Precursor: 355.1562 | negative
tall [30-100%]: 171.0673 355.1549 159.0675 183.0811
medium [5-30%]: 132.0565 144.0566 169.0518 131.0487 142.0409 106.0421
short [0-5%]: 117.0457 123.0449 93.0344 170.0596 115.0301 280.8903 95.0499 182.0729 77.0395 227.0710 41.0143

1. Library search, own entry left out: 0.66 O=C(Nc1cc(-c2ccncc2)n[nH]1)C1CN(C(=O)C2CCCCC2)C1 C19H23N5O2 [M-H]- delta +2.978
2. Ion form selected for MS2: [M-H]-
3. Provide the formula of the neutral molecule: C22H20N4O
4. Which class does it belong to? Benzene and substituted derivatives / Diphenylethers
5. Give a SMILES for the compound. Nc1ccc2ncnc(NCCc3ccc(Oc4ccccc4)cc3)c2c1
6. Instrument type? Orbitrap ID-X, MSn scans merged into one pseudo-MS2
7. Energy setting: merged NCE 20/30/40/60
